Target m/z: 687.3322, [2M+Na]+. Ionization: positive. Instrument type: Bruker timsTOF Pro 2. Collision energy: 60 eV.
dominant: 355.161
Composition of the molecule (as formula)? C16H23F3N2O2
Count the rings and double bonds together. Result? 5
